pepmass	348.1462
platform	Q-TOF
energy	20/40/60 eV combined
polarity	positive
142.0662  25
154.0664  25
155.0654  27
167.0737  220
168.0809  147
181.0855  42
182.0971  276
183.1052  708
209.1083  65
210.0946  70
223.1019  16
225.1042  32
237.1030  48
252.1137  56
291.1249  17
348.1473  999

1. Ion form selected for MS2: [M+H]+
2. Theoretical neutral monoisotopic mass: 347.1382
3. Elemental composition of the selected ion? C19H18N5O2+
4. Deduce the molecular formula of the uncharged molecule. C19H17N5O2
5. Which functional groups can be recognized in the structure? benzene ring, pyridine
6. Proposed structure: Cc1ccc2nc(C3CC3)cc(-c3nc(Cc4noc(C)n4)no3)c2c1
7. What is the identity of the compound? 2-cyclopropyl-6-methyl-4-{3-[(5-methyl-1,2,4-oxadiazol-3-yl)methyl]-1,2,4-oxadiazol-5-yl}quinoline
